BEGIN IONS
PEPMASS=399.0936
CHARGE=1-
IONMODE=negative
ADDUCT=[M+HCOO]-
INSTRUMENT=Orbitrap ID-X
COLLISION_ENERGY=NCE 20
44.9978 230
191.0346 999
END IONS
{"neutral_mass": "354.0951", "formula": "C16H18O9", "rdbe": "8", "class": "Coumarin glycosides", "smiles": "O(C)c1cc2oc(=O)ccc2cc1OC1OC(CO)C(O)C(O)C1O", "name": "Magnolioside"}
